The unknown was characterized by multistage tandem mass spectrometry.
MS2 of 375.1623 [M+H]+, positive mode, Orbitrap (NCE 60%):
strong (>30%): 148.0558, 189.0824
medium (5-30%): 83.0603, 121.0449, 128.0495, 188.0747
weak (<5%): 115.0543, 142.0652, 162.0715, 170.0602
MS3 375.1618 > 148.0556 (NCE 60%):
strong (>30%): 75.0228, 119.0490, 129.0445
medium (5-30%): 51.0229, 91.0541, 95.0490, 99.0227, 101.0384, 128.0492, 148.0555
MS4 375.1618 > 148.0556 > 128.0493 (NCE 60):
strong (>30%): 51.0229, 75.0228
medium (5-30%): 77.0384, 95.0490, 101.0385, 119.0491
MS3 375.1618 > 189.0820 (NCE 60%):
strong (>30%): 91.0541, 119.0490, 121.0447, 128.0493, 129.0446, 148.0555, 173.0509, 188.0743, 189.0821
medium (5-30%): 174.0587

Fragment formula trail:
C22H20FN4O+ -(C13H13N3O)-> C9H7FN+ -(FH)-> C9H6N+
C22H20FN4O+ -(C11H10N2O)-> C11H10FN2+
Question: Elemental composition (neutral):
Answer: C22H19FN4O
Question: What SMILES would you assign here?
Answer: C(=O)(NC(c1ccccc1F)c1nccn1C)C1CC1c1ccc(C#N)cc1
